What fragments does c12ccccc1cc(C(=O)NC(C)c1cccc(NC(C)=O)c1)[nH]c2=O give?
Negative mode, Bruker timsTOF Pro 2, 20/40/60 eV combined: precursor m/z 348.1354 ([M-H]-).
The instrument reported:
- major: 144.045 [C9H6NO-]	348.136 [C20H18N3O3-]
- moderate: 116.051 [C8H6N-]	118.066 [C8H8N-]	160.077 [C10H10NO-]	203.082 [C11H11N2O2-]
- minor: 306.125 [C18H16N3O2-]
Collision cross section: 181.9
